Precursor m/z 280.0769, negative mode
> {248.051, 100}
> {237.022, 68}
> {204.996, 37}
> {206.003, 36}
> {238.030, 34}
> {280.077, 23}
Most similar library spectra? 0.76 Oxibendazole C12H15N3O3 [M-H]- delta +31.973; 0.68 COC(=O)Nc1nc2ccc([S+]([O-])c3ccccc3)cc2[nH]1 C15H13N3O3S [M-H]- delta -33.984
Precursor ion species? [M-H]-
Candidate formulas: C20H11NO (+0.4 ppm), C12H12F5NO (+1.0 ppm), C12H15N3O3S (+2.7 ppm), C10H17F2N3S2 (+3.5 ppm), C8H14F2N5O2P (-4.1 ppm); 17 CHNOPSFCl formulas within 5 ppm
Top-ranked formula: C12H15N3O3S
Which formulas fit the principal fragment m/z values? 248.051 C11H10N3O2S-; 238.030 C9H8N3O3S-; 237.022 C9H7N3O3S-; 206.003 C8H4N3O2S-
Annotation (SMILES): CCC[S+]([O-])c1ccc2nc(NC(=O)OC)[nH]c2c1
Substance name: Ricobendazole
Occurrence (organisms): Penicillium solitum
MS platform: Orbitrap ID-X
Collision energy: NCE 15%
